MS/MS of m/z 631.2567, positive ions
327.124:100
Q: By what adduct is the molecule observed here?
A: [2M+Na]+
Q: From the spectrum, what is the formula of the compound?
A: C15H17FN4O2
Q: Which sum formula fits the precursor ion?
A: C30H34F2N8NaO4+
Q: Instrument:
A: Bruker timsTOF Pro 2
Q: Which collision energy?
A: 20 eV
Q: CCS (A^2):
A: 236.8
